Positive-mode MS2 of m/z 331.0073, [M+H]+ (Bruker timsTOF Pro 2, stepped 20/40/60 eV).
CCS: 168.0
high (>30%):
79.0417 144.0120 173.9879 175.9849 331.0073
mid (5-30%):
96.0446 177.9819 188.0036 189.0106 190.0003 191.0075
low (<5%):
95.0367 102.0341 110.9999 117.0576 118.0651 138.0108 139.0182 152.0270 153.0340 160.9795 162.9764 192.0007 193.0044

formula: C13H12Cl2N2O2S
smiles: CCN(c1cccc(Cl)c1Cl)S(=O)(=O)c1cccnc1
name: N-(2,3-dichlorophenyl)-N-ethylpyridine-3-sulfonamide
